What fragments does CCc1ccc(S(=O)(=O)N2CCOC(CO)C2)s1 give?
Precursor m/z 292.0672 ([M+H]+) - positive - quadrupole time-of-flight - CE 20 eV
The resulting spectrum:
LARGE [30-100%]: 174.989 218.031
MEDIUM [5-30%]: 98.060 100.076 113.042 127.022 136.007 180.033 228.106 248.041 274.057 292.068
SMALL [0-5%]: 85.011 99.027 111.026 116.071
